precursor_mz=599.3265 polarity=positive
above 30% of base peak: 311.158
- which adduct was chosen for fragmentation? [2M+Na]+
- Best-fit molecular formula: C13H24N2O5
- Which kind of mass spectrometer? Bruker timsTOF Pro 2
- Collision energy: 20 eV
- CCS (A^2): 233.1
